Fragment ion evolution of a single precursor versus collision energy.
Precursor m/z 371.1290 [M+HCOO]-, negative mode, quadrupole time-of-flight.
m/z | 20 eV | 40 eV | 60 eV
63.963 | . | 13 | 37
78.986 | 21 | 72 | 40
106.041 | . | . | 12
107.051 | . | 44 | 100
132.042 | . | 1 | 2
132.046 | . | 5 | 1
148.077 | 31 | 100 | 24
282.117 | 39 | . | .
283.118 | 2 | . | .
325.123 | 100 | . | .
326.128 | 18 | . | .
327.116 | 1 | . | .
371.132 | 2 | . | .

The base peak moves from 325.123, C15H21N2O4S-, at the lowest energy to 107.051, C7H7O-, at the highest.
1. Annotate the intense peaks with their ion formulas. 325.123 C15H21N2O4S-; 282.117 C14H20NO3S-; 148.077 C9H10NO-; 107.051 C7H7O-; 106.041 C7H6O-; 78.986 CH3O2S-; 63.963 O2S-
2. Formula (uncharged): C15H22N2O4S
3. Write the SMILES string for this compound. Cc1ccc2c(c1)C(NC(=O)NCC(C)(C)S(C)(=O)=O)CO2
